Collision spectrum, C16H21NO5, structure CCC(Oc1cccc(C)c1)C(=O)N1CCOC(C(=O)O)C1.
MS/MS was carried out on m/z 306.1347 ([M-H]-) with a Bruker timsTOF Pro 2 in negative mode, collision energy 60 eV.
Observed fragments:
92.027 6
106.042 6
106.066 2
107.051 100
130.066 3
132.082 3
